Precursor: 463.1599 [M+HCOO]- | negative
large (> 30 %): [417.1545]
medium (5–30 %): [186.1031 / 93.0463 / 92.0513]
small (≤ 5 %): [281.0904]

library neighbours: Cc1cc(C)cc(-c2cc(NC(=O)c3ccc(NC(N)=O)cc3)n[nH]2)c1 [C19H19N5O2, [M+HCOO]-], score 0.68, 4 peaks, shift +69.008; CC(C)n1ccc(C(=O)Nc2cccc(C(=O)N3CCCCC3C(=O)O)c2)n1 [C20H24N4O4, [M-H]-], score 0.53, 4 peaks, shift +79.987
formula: C21H21F3N4O2
smiles: CC(C)c1c(C(=O)NCc2cccc(OCC(F)(F)F)c2)cnn1-c1ccccn1
name: 5-(propan-2-yl)-1-(pyridin-2-yl)-N-{[3-(2,2,2-trifluoroethoxy)phenyl]methyl}-1H-pyrazole-4-carboxamide
instrument: Bruker timsTOF Pro 2
collision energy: 20/40/60 eV combined
ccs: 212.7
